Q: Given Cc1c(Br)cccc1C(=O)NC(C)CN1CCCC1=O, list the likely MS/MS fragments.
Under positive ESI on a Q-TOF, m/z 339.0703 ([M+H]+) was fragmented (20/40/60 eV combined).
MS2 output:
  89.040=9 C7H5+
  90.047=17 C7H6+
  125.108=30 C7H13N2+
  126.094=23 C7H12NO+
  168.965=64 C7H6Br+
  196.961=100 C8H6BrO+
  254.018=2 C11H13BrNO+
  339.071=15 C15H20BrN2O2+
CCS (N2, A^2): 172.2
